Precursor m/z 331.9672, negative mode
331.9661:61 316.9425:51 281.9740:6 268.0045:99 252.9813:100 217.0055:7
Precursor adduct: [M-H]-. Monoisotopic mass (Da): 332.9742. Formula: C11H9Cl2N3O3S. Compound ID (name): 2,3-dichloro-N-(5-methoxypyrimidin-2-yl)benzene-1-sulfonamide. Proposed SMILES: Clc1cccc(S(=O)(=O)Nc2ncc(OC)cn2)c1Cl. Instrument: Bruker timsTOF Pro 2. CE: 20 eV. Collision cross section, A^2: 178.3.
